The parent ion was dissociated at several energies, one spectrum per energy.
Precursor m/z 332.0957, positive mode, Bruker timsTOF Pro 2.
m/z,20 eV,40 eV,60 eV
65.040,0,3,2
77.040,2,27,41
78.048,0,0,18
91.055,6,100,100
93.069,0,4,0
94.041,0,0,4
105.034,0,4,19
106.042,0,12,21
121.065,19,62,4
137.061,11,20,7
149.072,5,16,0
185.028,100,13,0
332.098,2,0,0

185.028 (C8H9O3S+) is most intense at low collision energy but is overtaken by 91.055 (C7H7+) at high collision energy.
1. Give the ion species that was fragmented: [M+H-H2O]+
2. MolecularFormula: C17H19NO5S
3. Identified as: 2-[2-(4-methoxy-3-methylbenzenesulfonamido)ethyl]benzoic acid
4. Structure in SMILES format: O=C(O)c1ccccc1CCNS(=O)(=O)c1ccc(OC)c(C)c1
